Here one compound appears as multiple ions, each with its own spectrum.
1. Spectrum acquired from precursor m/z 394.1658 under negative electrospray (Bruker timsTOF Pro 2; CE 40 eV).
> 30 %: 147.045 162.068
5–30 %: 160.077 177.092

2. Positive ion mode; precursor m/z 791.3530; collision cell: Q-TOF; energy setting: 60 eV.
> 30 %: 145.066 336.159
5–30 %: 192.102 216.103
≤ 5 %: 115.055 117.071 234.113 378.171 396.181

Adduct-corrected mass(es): 395.1731 from 394.1658 as [M-H]-, 395.1729 from 791.3530 as [2M+H]+.
Formula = C23H25NO5
Fragments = from the [2M+H]+ precursor, 378.171 C23H24NO4+, 336.159 C21H22NO3+, 216.103 C13H14NO2+, 192.102 C11H14NO2+, 145.066 C10H9O+
Smiles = COc1cc2c(cc1OC)C(CC(=O)O)N(C(=O)c1ccc3c(c1)CCC3)CC2
